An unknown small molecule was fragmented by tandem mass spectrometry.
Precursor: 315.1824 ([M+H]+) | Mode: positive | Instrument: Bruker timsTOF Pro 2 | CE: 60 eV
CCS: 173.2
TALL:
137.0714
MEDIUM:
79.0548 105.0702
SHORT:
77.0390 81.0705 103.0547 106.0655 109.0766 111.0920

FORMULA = C17H22N4O2
SMILES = Cc1nn(C)c(C)c1C(=O)N(C)C(CC(N)=O)c1ccccc1
